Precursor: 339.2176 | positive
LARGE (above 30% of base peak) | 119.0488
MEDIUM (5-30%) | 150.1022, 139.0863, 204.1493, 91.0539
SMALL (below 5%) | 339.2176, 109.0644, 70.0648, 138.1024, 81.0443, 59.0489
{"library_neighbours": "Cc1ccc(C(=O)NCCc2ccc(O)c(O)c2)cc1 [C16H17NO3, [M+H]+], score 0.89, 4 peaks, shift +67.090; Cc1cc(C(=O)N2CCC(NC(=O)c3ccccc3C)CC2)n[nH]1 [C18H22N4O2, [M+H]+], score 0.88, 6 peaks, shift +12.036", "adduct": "[M+H]+", "candidate_formulas": "C20H34S2 (+0.4 ppm), C20H26N4O (-1.0 ppm), C19H30O5 (+3.0 ppm), C17H32F2O2S (+3.6 ppm), C17H27FN4O2 (-4.4 ppm); 12 CHNOPSFCl formulas within 5 ppm", "formula": "C20H26N4O", "groups": "amide, benzene ring, piperidine, pyrimidine", "smiles": "C(C)(C)c1nccc(N2CCC(NC(=O)c3ccccc3C)CC2)n1", "instrument": "Orbitrap ID-X", "collision_energy": "NCE 45%"}
